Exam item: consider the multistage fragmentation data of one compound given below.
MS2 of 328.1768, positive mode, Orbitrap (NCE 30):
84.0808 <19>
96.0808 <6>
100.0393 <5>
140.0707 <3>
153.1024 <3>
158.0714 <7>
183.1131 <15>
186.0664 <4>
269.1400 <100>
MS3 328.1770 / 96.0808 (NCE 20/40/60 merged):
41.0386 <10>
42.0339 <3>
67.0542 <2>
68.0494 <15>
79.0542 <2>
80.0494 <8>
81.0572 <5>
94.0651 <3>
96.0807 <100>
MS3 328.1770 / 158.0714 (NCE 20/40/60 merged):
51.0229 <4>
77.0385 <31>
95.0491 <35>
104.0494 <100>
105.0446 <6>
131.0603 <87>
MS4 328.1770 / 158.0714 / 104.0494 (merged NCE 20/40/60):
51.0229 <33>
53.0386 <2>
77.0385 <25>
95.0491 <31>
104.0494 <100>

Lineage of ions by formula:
C17H22N5O2+, minus C11H12N4O2 gives C6H10N+
C17H22N5O2+, minus C8H14N2O2 gives C9H8N3+, minus C2H2N2 gives C7H6N+
ADDUCT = [M+H]+
FORMULA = C17H21N5O2
SMILES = CNC(=O)C1CCCCN1C(=O)Cn1cnc(-c2ccccc2)n1
